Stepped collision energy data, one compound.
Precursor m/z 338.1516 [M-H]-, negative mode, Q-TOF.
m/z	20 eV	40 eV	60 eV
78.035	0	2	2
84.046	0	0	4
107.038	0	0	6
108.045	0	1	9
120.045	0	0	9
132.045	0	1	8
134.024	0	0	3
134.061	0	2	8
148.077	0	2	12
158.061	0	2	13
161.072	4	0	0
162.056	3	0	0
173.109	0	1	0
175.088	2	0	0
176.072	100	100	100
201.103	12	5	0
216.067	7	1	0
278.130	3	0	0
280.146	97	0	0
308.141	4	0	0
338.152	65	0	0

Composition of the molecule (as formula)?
C19H21N3O3
SMILES:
CC(NC(=O)COc1cccc(N2CCCC2=O)c1)c1ccncc1
